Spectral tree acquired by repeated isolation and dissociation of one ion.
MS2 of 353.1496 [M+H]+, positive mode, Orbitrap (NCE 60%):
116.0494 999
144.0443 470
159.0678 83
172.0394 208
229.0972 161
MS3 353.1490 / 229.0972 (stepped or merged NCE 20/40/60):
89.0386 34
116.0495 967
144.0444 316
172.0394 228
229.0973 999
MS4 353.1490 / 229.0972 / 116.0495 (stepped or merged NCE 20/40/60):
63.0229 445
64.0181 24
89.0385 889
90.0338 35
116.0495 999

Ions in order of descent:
C20H21N2O4+, minus C7H8O2 gives C13H13N2O2+, minus C5H7NO2 gives C8H6N+
Question: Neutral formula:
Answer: C20H20N2O4
Question: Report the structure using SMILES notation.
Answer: COc1ccccc1OCCN(C)C(=O)c1cc(=O)[nH]c2ccccc12
